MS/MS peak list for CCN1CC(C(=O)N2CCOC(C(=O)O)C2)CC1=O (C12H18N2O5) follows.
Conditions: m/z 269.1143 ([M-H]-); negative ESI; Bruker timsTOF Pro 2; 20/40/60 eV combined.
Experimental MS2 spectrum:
m/z 130.0500:0.37, 156.0669:0.07, 199.1076:0.03, 225.1246:0.06, 269.1127:1.00.
CCS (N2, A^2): 170.6
